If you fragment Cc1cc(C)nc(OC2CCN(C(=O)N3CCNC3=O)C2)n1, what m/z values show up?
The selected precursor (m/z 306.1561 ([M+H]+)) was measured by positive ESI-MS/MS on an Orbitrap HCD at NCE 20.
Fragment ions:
70.065   17 <C4H8N+> | 125.071   42 <C6H9N2O+> | 182.093   100 <C8H12N3O2+> | 220.108   17 <C11H14N3O2+> | 306.156   27 <C14H20N5O3+>
